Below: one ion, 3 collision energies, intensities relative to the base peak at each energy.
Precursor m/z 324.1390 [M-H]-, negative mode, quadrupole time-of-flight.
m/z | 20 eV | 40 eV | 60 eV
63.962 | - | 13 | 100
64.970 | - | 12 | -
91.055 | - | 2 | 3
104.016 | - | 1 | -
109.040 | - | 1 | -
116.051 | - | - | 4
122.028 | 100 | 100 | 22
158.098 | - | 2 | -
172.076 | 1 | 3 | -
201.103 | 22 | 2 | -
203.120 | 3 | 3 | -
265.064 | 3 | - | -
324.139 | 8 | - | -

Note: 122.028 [C3H8NO2S-] is the top peak at low CE, replaced by 63.962 [O2S-] once the energy is high.
Determine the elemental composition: C15H23N3O3S
Write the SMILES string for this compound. c1cccc(CC2C(=O)NCCCN2S(=O)(=O)NC(C)C)c1
